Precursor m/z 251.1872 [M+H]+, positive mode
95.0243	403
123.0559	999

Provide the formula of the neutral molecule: C13H22N4O. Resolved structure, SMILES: CCn1ccc(C(=O)NCC(C2CC2)N(C)C)n1. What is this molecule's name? N-[2-cyclopropyl-2-(dimethylamino)ethyl]-1-ethyl-1H-pyrazole-3-carboxamide. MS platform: Bruker timsTOF Pro 2. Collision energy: 40 eV. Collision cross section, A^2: 160.7.
